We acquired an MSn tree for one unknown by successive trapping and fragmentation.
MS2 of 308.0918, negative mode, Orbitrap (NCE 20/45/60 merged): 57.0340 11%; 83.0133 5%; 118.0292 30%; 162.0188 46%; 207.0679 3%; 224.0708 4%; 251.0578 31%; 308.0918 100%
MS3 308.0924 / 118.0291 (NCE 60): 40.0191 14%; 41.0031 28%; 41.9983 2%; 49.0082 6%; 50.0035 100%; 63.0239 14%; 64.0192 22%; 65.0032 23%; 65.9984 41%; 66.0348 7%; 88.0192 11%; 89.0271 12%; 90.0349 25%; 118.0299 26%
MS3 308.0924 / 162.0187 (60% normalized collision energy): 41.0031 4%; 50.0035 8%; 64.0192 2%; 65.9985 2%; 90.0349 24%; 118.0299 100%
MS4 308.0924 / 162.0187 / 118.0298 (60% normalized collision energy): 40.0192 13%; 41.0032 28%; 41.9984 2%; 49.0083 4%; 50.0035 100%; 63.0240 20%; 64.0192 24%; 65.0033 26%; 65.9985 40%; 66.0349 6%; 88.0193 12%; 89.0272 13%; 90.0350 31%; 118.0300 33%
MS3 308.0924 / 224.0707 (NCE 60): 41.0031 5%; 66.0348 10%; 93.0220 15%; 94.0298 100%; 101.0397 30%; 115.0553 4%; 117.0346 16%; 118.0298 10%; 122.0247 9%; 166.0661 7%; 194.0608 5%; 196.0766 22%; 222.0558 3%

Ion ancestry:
C18H14NO4-, minus C11H10O3 gives C7H4NO-
C18H14NO4-, minus C10H10O gives C8H4NO3-, minus CO2 gives C7H4NO-
C18H14NO4-, minus C4H4O2 gives C14H10NO2-
{"adduct": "[M-H]-", "formula": "C18H15NO4", "smiles": "O=c1oc2cccnc2c(O)c1C(CC(C)=O)c1ccccc1"}
